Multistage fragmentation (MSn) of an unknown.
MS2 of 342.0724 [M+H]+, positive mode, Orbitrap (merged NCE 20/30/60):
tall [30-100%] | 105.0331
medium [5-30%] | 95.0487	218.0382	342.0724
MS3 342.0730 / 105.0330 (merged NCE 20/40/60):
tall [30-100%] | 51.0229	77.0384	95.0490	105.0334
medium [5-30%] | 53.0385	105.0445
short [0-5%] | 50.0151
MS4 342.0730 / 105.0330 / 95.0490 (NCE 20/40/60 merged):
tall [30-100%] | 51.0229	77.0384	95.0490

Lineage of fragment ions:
C17H16N3OS2+, minus C10H11N3S2 gives C7H5O+
FORMULA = C17H15N3OS2
SMILES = Cc1ccc(SCc2nnc(NC(=O)c3ccccc3)s2)cc1
NAME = N-(5-{[(4-methylphenyl)sulfanyl]methyl}-1,3,4-thiadiazol-2-yl)benzamide
